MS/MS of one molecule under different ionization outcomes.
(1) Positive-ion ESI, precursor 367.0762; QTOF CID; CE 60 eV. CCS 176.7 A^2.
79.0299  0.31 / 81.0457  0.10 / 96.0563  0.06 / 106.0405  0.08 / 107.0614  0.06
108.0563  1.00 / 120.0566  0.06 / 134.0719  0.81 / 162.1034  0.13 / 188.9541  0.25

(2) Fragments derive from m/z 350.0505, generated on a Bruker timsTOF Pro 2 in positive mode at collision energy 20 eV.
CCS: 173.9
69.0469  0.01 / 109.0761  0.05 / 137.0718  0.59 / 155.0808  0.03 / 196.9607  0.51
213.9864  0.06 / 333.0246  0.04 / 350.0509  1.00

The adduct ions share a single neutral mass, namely 349.0424 from 367.0762 as [M+NH4]+; 349.0432 from 350.0505 as [M+H]+.
1. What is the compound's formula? C15H16BrN3O2
2. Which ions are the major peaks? from the [M+H]+ precursor, 333.0246 C15H14BrN2O2+; 213.9864 C8H9BrNO+; 196.9607 C8H6BrO+; 137.0718 C7H9N2O+; 109.0761 C6H9N2+
3. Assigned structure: O=C(NC1(c2ncc[nH]2)CCOC1)c1cccc(Br)c1C
4. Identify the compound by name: 3-bromo-N-[3-(1H-imidazol-2-yl)oxolan-3-yl]-2-methylbenzamide
